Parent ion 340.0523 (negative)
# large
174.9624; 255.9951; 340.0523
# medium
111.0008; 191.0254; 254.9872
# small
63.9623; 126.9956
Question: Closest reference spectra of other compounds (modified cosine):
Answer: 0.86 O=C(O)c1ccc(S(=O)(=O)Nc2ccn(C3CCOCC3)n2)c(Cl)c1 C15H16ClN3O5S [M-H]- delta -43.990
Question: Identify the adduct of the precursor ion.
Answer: [M-H]-
Question: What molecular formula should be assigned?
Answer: C14H16ClN3O3S
Question: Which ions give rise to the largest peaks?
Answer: 255.9951 C9H7ClN3O2S-; 174.9624 C6H4ClO2S-; 111.0008 C6H4Cl-; 63.9623 O2S-
Question: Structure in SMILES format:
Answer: O=S(=O)(Nc1cnn(C2CCOCC2)c1)c1cccc(Cl)c1
Question: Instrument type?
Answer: Orbitrap ID-X, MSn scans merged into one pseudo-MS2
Question: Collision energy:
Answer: stepped or merged NCE 20/40/45/60
